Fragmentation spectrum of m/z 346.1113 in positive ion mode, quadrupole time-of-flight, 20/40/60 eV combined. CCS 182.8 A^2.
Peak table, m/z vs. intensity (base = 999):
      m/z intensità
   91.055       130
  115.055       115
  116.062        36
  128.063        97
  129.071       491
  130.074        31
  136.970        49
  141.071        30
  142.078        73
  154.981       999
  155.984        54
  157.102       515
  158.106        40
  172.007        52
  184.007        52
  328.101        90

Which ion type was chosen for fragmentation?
[M+H]+
Monoisotopic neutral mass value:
345.1035
Determine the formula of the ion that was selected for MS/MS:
C18H20NO4S+
Formula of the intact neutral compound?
C18H19NO4S
Functional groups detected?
carboxylic acid, amide, alcohol, benzene ring, thiophene
Suggested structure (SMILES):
O=C(O)c1csc(C(=O)NCC2(CO)CCC2c2ccccc2)c1
Name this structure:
rac-5-({[(1R,2R)-1-(hydroxymethyl)-2-phenylcyclobutyl]methyl}carbamoyl)thiophene-3-carboxylic acid
